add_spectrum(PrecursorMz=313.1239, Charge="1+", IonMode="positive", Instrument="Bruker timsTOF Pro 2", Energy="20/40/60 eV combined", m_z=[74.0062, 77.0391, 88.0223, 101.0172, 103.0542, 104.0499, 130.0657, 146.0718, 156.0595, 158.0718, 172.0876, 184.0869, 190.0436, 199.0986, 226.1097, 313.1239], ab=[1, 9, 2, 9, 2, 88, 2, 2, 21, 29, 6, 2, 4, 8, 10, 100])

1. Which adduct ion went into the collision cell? [M+H]+
2. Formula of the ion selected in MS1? C15H17N6S+
3. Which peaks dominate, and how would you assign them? 199.0986 C11H11N4+; 172.0876 C10H10N3+; 158.0718 C9H8N3+; 156.0595 C6H10N3S+; 101.0172 C3H5N2S+; 77.0391 C6H5+
4. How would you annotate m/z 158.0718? C9H8N3+
5. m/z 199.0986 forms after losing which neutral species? C4H6N2S
6. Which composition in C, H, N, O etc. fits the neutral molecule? C15H16N6S
7. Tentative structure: CCc1nsc(N2CCn3c(nnc3-c3ccccc3)C2)n1
